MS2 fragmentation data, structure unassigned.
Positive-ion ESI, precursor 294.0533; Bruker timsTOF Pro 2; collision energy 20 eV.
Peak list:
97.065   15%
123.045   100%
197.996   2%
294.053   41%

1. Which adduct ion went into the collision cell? [M+H]+
2. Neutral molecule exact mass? 293.0455
3. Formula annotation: C14H12ClNO4
4. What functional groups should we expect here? carboxylic acid; amide; benzene ring; furan; aryl chloride
5. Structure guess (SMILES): Cc1cc(C(=O)Nc2ccc(C(=O)O)c(Cl)c2)c(C)o1
